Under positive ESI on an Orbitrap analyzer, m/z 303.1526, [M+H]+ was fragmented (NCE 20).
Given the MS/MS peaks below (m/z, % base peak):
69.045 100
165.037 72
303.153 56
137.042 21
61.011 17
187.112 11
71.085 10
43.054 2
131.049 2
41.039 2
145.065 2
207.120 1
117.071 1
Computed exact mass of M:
302.1453
Empirical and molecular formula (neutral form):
C17H22N2OS
How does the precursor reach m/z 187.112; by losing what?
C4H8N2S
Superclass/class:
Benzenoids / Phenol ethers
Structural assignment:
CCCCCOc1ccccc1C(=CSC)n1ccnc1
Which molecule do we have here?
Neticonazole
